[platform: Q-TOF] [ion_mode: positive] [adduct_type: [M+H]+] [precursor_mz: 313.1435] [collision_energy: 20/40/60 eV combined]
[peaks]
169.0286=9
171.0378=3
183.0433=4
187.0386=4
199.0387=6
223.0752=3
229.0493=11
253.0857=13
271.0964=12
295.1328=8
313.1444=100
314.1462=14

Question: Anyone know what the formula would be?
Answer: C14H21ClN4O2
Question: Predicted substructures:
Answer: alcohol; aniline nitrogen; pyrrolidine; pyrimidine; aryl chloride
Question: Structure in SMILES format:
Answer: CC1CC(O)CN1c1ncc(Cl)c(N2CC(O)CC2C)n1
Question: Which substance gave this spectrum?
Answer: 1-[5-chloro-4-(4-hydroxy-2-methylpyrrolidin-1-yl)pyrimidin-2-yl]-5-methylpyrrolidin-3-ol
